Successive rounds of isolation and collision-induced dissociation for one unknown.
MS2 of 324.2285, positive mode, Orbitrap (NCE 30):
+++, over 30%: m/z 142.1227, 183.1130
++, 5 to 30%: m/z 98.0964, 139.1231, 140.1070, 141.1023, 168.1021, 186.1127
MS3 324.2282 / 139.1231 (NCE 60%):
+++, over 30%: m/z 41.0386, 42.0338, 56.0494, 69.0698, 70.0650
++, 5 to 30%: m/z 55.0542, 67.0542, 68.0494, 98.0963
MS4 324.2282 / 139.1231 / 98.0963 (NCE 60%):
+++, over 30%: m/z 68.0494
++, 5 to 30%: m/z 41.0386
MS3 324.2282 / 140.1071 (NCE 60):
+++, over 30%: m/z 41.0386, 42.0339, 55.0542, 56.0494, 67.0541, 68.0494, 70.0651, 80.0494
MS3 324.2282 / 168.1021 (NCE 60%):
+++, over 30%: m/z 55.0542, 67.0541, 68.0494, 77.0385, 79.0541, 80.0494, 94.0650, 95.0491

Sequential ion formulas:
C17H30N3O3+, minus C9H15NO3 gives C8H15N2+, minus C2H3N gives C6H12N+
C17H30N3O3+, minus C9H16N2O2 gives C8H14NO+
C17H30N3O3+, minus C8H16N2O gives C9H14NO2+
Ion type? [M+H]+
Formula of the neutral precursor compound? C17H29N3O3
Inferred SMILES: CC(=O)N1CCC(NC(=O)N2CCC(C3CCOC3)C2)C(C)C1
